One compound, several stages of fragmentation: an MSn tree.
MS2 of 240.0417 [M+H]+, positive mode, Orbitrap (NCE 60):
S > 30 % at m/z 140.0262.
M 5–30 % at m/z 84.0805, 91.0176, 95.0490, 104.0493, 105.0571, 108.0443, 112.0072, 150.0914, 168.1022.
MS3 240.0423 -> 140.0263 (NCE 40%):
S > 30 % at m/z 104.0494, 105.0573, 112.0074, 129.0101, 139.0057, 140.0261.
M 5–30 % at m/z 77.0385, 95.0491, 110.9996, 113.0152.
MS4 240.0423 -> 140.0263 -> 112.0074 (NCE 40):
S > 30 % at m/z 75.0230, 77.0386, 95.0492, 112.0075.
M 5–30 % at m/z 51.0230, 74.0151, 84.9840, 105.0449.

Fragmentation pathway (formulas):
C11H11ClNO3+ -(C4H4O3)-> C7H7ClN+ -(CH2N)-> C6H5Cl+
Formula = C11H10ClNO3
Smiles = O=C(O)C1CC(=O)N(c2cccc(Cl)c2)C1
